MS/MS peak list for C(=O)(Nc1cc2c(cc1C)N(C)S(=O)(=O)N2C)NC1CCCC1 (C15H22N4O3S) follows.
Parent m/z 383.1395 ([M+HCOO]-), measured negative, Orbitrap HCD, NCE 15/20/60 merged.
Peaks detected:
+++ (> 30 %): m/z 273.1713 / 162.1028 / 337.1334 / 44.9977
++ (5–30 %): m/z 147.0794
